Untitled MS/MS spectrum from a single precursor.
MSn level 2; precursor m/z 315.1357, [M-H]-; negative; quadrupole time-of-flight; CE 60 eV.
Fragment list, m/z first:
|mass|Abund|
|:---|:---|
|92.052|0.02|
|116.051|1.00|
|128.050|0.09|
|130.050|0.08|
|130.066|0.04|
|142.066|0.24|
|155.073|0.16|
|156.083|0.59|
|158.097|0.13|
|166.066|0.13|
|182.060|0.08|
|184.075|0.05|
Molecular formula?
C17H20N2O4
Substructures:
carboxylic acid, amide, benzene ring, indole, morpholine
What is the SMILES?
O=C(O)C1COCCN1C(=O)CCCc1c[nH]c2ccccc12
